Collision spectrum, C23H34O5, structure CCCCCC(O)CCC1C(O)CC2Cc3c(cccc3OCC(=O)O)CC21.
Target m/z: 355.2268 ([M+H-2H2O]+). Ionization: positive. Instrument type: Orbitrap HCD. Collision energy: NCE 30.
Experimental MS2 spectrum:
67.054 | 33 C5H7+,
69.070 | 15 C5H9+,
81.070 | 50 C6H9+,
83.085 | 18 C6H11+,
95.085 | 94 C7H11+,
97.101 | 15 C7H13+,
109.101 | 41 C8H13+,
145.065 | 27 C10H9O+,
151.148 | 32 C11H19+,
157.065 | 39 C11H9O+,
171.080 | 22 C12H11O+,
191.070 | 34 C11H11O3+,
197.096 | 44 C14H13O+,
203.070 | 100 C12H11O3+,
211.112 | 14 C15H15O+,
215.071 | 63 C13H11O3+,
217.086 | 43 C13H13O3+,
231.102 | 12 C14H15O3+,
243.102 | 51 C15H15O3+,
257.118 | 17 C16H17O3+
